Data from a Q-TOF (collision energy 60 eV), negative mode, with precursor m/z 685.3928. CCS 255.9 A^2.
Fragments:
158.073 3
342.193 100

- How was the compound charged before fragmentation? [2M-H]-
- What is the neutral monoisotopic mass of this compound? 343.2008
- Top-ranked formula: C18H25N5O2
- Putative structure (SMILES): Cc1nc(-c2cccc(C(=O)NCC(C)N3CCOCC3C)c2)n[nH]1
